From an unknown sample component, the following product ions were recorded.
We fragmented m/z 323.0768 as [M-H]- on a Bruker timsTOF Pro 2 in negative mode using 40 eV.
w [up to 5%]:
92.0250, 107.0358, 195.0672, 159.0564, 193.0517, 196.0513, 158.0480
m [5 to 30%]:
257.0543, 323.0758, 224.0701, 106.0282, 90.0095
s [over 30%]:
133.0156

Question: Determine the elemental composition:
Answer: C14H11F3N4O2
Question: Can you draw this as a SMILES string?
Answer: N#Cc1cnn(C(=O)c2ccc(COCC(F)(F)F)cc2)c1N
